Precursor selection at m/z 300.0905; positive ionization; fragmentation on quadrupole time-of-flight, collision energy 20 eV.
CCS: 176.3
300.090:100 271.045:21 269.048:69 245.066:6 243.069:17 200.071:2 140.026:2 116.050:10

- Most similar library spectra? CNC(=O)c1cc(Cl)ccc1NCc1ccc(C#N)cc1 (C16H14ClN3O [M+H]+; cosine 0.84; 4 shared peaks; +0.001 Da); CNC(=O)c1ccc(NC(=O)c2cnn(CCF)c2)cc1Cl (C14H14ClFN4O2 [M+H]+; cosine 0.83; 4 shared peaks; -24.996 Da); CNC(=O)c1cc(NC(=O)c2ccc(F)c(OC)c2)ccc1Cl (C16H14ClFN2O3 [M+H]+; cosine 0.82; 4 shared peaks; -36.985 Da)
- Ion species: [M+H]+
- If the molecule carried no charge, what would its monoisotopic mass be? 299.0825
- Chemical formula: C16H14ClN3O
- Top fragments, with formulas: 269.048 C15H10ClN2O+; 243.069 C14H12ClN2+; 116.050 C8H6N+
- Tentative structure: CNC(=O)c1ccc(NCc2ccc(C#N)cc2)cc1Cl
